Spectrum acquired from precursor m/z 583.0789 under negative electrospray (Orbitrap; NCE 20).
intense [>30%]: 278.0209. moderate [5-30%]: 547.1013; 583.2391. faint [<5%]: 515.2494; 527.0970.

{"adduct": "[M+Cl]-", "formula": "C23H16F8N4O3", "fragments": "547.1013 C23H15F8N4O3-, 527.0970 C23H14F7N4O3-", "smiles": "CNC(=O)c1cc(Oc2ccc(NC(=O)Nc3cc(C(F)(C(F)(F)F)C(F)(F)F)ccc3F)cc2)ccn1", "name": "APS6-45"}
